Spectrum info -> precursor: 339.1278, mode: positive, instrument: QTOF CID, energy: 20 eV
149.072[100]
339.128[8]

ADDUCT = [M+H]+
FORMULA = C18H18N4OS
FRAGMENTS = 149.072 C8H9N2O+
SMILES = CN(C)c1ncccc1C(=O)Nc1ccc2nc(C3CC3)sc2c1
